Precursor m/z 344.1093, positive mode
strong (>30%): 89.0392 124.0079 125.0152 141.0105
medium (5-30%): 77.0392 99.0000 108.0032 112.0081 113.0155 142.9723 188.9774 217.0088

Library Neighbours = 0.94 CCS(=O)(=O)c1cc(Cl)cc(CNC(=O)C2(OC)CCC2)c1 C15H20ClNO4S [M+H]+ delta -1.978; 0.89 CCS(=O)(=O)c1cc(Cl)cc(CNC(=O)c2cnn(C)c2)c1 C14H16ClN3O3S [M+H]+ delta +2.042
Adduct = [M+H]+
Formula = C16H22ClNO3S
Rdbe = 6
Smiles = CCCC1(C(=O)NCc2cc(Cl)cc(S(=O)(=O)CC)c2)CC1
Instrument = Bruker timsTOF Pro 2
Collision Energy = 60 eV
Ccs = 186.6
